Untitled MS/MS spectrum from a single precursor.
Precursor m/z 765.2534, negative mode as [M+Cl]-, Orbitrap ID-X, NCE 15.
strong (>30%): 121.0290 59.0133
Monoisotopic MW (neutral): 730.2837
Which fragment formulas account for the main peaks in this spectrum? 121.0290 C7H5O2-; 59.0133 C2H3O2-
Fragment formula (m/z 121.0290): C7H5O2-
Loss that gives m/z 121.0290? C30H41ClO13
What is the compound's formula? C37H46O15
Calc. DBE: 15
What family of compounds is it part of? Carboxylic acids and derivatives
Structural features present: ester, ketone, alcohol, benzene ring
Report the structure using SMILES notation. C1(OC(C)=O)C(C)CC2(OC(C)=O)C1C(OC(C)=O)C(=C)C(OC(C)=O)C(OC(=O)c1ccccc1)C(OC(C)=O)C(C)(C)C1OC2(O)C(C)C1=O
What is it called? Kansuinin A
